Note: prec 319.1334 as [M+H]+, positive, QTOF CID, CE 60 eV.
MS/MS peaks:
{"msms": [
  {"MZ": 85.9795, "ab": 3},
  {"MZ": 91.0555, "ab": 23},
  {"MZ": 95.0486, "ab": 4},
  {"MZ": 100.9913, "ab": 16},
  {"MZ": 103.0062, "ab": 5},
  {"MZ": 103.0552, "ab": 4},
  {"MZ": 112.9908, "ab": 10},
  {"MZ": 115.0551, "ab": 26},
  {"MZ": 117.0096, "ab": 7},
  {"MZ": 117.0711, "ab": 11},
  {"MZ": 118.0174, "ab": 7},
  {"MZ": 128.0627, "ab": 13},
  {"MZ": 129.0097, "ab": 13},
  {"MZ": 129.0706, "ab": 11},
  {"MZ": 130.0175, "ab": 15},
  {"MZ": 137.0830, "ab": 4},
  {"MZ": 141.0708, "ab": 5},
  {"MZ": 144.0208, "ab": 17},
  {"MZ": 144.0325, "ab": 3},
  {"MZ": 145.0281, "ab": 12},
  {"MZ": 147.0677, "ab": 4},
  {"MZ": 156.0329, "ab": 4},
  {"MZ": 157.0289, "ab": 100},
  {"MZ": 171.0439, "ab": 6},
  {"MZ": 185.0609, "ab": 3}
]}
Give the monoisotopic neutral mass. 318.1247. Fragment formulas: 157.0289 C5H6ClN4+; 115.0551 C9H7+; 91.0555 C7H7+. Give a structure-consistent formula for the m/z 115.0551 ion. C9H7+. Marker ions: 91.0555 = benzyl/tropylium. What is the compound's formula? C16H19ClN4O. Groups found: alcohol; aniline nitrogen; benzene ring; piperidine; pyrimidine; aryl chloride. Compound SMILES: Nc1ncnc(N2CCC(c3ccccc3)C(CO)C2)c1Cl.
